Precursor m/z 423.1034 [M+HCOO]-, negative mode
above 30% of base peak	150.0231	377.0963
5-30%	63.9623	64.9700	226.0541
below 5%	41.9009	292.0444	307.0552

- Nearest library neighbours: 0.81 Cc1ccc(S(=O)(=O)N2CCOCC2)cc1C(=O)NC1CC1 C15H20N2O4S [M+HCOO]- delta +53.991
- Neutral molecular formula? C18H19FN2O4S
- Deduce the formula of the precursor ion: C19H20FN2O6S-
- Label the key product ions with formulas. 377.0963 C18H18FN2O4S-; 226.0541 C10H12NO3S-; 150.0231 C4H8NO3S-; 64.9700 HO2S-; 63.9623 O2S-
- Parent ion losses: CH2O2 (formic acid from the adduct) to 377.0963
- What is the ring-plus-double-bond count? 10
- Identify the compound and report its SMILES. Cc1cc(NC(=O)c2cccc(S(=O)(=O)NC3CCOC3)c2)ccc1F
- MS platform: Orbitrap ID-X, MSn scans merged into one pseudo-MS2
- Energy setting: NCE 15/20/40/60 merged
